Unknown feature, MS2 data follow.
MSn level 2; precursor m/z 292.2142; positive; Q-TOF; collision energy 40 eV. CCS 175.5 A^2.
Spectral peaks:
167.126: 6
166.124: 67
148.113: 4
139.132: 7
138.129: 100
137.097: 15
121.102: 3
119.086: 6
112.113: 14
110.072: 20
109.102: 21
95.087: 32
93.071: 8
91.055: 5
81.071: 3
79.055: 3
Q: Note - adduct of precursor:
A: [M+H]+
Q: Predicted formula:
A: C15H25N5O
Q: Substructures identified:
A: amide; secondary amine; pyrrolidine
Q: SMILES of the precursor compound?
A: n1(CC)ncc(CNC(=O)C2CNCC23CCCCC3)n1
Q: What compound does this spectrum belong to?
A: N-[(2-ethyl-2H-1,2,3-triazol-4-yl)methyl]-2-azaspiro[4.5]decane-4-carboxamide
